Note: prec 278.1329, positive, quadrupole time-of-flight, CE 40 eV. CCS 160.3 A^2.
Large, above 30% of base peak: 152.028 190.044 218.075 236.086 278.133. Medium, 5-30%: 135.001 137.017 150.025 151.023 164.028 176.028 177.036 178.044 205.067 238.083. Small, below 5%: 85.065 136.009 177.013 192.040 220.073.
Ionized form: [M+H]+. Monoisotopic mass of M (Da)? 277.1249. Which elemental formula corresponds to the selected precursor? C14H20N3OS+. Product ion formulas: 236.086 C11H14N3OS+; 218.075 C11H12N3S+; 190.044 C9H8N3S+; 178.044 C8H8N3S+; 164.028 C7H6N3S+; 152.028 C6H6N3S+; 137.017 C6H5N2S+; 135.001 C6H3N2S+. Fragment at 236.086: C11H14N3OS+. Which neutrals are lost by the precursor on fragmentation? C3H6 (propene) to 236.086. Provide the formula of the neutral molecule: C14H19N3OS. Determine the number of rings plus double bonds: 7. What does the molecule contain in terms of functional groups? aniline nitrogen, piperidine, thiophene, pyrimidine. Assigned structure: CC(C)OC1CCCN(c2ncnc3sccc23)C1.
